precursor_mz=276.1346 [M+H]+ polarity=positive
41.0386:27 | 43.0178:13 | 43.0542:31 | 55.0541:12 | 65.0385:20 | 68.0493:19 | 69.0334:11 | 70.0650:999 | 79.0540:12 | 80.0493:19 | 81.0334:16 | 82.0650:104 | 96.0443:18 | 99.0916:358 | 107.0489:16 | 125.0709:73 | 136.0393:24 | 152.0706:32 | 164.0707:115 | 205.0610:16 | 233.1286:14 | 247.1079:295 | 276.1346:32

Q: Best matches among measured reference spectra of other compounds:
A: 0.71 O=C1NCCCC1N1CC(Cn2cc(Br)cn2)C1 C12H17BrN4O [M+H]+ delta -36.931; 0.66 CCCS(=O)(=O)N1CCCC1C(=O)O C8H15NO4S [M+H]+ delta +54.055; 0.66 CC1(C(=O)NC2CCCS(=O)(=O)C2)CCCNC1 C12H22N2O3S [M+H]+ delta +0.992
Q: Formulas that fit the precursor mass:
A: C14H17N3O3 (+1.2 ppm), C12H19F2N3S (+2.0 ppm), C11H21ClF3NO (+3.4 ppm), C9H18ClN7O (+4.3 ppm), C8H18N7O2P (+5.0 ppm); 10 CHNOPSFCl formulas within 5 ppm
Q: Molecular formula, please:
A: C14H17N3O3
Q: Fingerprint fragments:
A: 70.0650 = pyrrolinium (proline/pyrrolidine immonium)
Q: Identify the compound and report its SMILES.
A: O=C(Nc1cccc2c1OCCO2)NC1C2CNCC21
Q: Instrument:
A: Orbitrap ID-X, MSn scans merged into one pseudo-MS2
Q: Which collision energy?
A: NCE 15/20/40/60 merged
